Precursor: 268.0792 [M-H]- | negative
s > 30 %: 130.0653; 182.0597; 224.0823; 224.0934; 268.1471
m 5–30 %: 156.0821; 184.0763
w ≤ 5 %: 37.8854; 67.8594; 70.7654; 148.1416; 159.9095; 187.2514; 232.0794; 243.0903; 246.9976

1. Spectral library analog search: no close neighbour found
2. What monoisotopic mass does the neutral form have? 269.0863
3. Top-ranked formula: C13H13F2NO3
4. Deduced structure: CC1(C(=O)Nc2cccc(CC(=O)O)c2)CC1(F)F
5. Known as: 2-[3-(2,2-difluoro-1-methylcyclopropaneamido)phenyl]acetic acid
6. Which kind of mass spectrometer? Bruker timsTOF Pro 2
7. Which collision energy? stepped 20/40/60 eV
8. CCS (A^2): 177.4
